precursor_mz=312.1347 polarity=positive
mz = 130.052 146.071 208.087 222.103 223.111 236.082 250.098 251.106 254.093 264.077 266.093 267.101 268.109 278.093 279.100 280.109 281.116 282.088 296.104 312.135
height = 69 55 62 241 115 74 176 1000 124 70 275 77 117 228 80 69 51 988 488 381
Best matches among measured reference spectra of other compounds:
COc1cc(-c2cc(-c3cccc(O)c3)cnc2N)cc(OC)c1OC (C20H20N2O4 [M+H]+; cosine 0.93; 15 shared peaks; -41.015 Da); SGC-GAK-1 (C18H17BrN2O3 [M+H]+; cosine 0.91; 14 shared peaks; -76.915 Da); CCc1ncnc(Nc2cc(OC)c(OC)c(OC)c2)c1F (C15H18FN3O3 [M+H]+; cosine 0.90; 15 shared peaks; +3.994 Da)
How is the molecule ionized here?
[M+H]+
Mass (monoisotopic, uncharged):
311.1270
Formula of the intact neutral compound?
C17H17N3O3
Assigned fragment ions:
296.104 C16H14N3O3+, 282.088 C15H12N3O3+, 266.093 C15H12N3O2+
Total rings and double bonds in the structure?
11
What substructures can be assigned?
methoxy, aniline nitrogen, benzene ring, pyrimidine
Tentative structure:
COc1cc(Nc2ncnc3ccccc23)cc(OC)c1OC
Instrument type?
Orbitrap ID-X
Collision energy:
45% (normalized)
